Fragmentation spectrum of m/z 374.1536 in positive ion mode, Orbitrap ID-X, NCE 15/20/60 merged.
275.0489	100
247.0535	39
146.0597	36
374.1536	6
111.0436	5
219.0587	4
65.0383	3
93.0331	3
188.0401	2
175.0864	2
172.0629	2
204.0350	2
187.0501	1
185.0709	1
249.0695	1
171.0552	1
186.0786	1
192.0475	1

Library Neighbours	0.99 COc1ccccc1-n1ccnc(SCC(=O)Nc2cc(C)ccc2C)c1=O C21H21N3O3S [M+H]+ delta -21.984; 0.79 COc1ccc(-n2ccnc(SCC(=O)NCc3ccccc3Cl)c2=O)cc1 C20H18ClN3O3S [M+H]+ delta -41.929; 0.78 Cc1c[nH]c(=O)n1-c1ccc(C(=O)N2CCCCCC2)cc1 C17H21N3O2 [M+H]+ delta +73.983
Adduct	[M+H]+
Formula	C19H23N3O3S
Fragments	275.0489 C13H11N2O3S+; 247.0535 C12H11N2O2S+; 219.0587 C11H11N2OS+
Smiles	c1cccc(-n2ccnc(SCC(=O)NC3CCCCC3)c2=O)c1OC
